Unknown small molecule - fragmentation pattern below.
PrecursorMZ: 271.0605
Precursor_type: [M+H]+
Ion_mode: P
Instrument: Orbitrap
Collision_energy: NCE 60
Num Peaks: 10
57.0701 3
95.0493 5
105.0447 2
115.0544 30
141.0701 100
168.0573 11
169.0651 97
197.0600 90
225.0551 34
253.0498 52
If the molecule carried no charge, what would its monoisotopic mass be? 270.0528. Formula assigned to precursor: C15H11O5+. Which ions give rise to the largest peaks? 253.0498 C15H9O4+; 225.0551 C14H9O3+; 197.0600 C13H9O2+. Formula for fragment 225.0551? C14H9O3+. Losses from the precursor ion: H2O (water) to 253.0498. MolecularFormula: C15H10O5. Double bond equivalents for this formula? 11. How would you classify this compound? Organoheterocyclic compounds / Benzoxepines. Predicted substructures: phenol, benzene ring. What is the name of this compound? Alternaphenol B. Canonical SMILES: Cc1cc(O)c2c(=O)c3c(O)cccc3c(=O)oc2c1.
